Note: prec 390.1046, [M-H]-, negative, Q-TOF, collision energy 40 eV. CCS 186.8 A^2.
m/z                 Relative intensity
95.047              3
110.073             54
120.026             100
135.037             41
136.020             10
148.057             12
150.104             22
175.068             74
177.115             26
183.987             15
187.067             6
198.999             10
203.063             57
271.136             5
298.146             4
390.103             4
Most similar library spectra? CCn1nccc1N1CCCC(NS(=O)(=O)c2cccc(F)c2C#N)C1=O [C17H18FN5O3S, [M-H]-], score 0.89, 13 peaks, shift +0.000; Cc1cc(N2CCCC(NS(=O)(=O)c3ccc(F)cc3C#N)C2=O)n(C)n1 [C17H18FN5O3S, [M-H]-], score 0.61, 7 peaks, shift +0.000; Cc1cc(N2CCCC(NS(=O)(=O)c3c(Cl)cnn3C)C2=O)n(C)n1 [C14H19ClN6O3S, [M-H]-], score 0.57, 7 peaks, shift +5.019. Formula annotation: C17H18FN5O3S. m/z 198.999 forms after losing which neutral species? C10H13N3O. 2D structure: Cc1cc(N2CCCC(NS(=O)(=O)c3cccc(F)c3C#N)C2=O)n(C)n1.
